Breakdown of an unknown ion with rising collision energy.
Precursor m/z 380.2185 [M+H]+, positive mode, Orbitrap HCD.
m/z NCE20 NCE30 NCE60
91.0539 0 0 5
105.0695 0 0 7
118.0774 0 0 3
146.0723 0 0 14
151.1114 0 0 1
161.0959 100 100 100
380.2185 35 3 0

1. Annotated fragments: 161.0959 C11H13O+
2. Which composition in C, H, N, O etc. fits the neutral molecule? C20H25N7O
3. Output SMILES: Cn1nnc2c(N3CCN(C(=O)c4ccc(C(C)(C)C)cc4)CC3)ncnc21
